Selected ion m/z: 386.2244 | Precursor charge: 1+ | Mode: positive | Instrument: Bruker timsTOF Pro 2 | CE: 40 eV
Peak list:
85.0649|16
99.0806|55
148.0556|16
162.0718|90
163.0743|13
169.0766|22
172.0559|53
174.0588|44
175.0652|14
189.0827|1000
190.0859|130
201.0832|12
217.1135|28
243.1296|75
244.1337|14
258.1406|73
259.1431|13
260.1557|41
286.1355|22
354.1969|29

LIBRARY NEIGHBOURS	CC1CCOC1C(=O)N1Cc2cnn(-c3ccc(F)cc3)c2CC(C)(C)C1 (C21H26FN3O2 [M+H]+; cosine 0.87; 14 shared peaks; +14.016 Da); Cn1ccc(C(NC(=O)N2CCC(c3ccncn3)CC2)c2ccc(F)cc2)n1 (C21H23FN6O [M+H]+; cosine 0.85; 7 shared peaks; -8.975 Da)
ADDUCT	[M+H]+
FORMULA	C22H28FN3O2
SMILES	n1(-c2ccc(F)cc2)ncc2c1CC(C)(C)CN(C(=O)CC1(COC)CC1)C2
